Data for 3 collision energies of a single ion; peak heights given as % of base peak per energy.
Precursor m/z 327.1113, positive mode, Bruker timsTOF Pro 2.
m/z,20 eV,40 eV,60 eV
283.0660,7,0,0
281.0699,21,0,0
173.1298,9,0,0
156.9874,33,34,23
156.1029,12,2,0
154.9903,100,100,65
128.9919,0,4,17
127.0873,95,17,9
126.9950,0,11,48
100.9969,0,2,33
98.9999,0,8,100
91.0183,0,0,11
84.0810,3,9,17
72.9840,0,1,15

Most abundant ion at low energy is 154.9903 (C7H4ClO2+); at high energy it is 98.9999 (C5H4Cl+).
How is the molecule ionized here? [M+H]+
Peak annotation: 281.0699 C13H14ClN2O3+, 156.1029 C8H14NO2+, 154.9903 C7H4ClO2+, 127.0873 C6H11N2O+, 126.9950 C6H4ClO+, 98.9999 C5H4Cl+, 91.0183 C6H3O+, 84.0810 C5H10N+
Based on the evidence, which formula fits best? C15H19ClN2O4
Connectivity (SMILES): CCOC(=O)N1CCC(NC(=O)c2ccc(O)c(Cl)c2)CC1
